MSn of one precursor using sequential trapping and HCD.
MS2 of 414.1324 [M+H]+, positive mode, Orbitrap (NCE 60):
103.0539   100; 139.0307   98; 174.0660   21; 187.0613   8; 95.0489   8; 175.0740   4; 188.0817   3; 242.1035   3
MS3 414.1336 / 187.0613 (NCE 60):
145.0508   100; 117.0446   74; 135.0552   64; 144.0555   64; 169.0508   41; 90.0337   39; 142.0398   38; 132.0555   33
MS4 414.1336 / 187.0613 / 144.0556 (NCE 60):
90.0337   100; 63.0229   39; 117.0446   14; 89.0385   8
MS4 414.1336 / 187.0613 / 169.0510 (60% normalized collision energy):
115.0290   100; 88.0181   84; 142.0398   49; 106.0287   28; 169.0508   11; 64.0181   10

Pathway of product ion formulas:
C20H21ClN5O3+, minus C11H14ClNO2 gives C9H7N4O+, minus CHNO gives C8H6N3+
C20H21ClN5O3+, minus C11H14ClNO2 gives C9H7N4O+, minus H2O gives C9H5N4+
Formula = C20H20ClN5O3
Smiles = O=[N+]([O-])c1cc2c(=O)[nH]cnc2cc1N1CCN(C(C)c2ccccc2Cl)CC1
